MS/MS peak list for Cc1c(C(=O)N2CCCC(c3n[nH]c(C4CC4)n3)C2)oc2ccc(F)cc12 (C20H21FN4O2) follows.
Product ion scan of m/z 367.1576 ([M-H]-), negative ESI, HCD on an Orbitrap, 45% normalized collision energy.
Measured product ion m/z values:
41.9981 26%, 121.0454 52%, 149.0402 48%, 189.1139 36%, 191.1296 100%, 217.1088 39%, 367.1573 50%
